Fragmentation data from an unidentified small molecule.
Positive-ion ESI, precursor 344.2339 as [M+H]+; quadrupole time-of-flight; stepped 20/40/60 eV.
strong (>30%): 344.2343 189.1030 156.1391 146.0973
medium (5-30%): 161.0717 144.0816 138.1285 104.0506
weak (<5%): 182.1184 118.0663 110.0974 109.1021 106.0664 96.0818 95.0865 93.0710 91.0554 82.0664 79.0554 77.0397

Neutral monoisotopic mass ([M+H]+): 344.2339 - 1.0073 = 343.2266 Da
Within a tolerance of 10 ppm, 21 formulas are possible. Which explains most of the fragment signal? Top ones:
C17H30FN3O3 -1.4 ppm, 37%
C20H29N3O2 +1.9 ppm, 96%
C10H27F2N9O2 +3.0 ppm, 67%
C15H30ClN7 +4.4 ppm, 50%
C13H26FN9O +6.4 ppm, 53%
Chosen: C20H29N3O2. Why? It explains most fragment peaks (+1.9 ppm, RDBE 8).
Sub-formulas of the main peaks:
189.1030 C11H13N2O+, loss of C9H17NO
182.1184 C10H16NO2+, loss of C10H14N2
161.0717 C9H9N2O+, loss of C11H21NO
156.1391 C9H18NO+, loss of C11H12N2O
146.0973 C10H12N+, loss of C10H18N2O2
144.0816 C10H10N+, loss of C10H20N2O2
138.1285 C9H16N+, loss of C11H14N2O2
104.0506 C7H6N+, loss of C13H24N2O2
77.0397 C6H5+, loss of C14H25N3O2; phenyl
Everything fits O=C(NC1CCN(c2ccccc2)C1)N1CCC(C2CCCO2)CC1, a C20H29N3O2 molecule.
